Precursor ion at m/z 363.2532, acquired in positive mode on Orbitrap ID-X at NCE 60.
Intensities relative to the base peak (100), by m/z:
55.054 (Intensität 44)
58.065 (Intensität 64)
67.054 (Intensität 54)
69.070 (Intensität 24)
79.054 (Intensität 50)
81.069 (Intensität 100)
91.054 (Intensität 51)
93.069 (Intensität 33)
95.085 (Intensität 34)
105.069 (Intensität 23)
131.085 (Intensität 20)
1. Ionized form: [M+H-H2O]+
2. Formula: C22H36O5
3. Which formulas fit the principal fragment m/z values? 91.054 C7H7+; 81.069 C6H9+; 67.054 C5H7+
4. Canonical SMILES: CCCCC(C)CC(O)C=CC1C(O)CC(=O)C1CCCCC=CC(=O)O
5. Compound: Limaprost
